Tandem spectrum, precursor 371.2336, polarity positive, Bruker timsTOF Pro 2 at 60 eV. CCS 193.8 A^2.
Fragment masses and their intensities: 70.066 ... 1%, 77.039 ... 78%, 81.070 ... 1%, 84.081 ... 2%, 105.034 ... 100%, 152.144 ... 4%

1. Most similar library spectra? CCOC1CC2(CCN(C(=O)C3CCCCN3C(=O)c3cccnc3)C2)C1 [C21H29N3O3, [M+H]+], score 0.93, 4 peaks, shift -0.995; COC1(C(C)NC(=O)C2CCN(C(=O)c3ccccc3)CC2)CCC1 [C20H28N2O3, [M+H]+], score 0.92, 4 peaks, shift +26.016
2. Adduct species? [M+H]+
3. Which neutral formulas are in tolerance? C22H30N2O3 (+1.8 ppm), C20H32F2N2S (+2.4 ppm), C19H34ClF3O (+3.5 ppm); 43 CHNOPSFCl formulas within 10 ppm
4. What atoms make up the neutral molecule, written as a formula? C22H30N2O3
5. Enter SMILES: O=C(c1ccccc1)N1CCC(C(=O)N2CCC(O)C(C3CCCC3)C2)C1
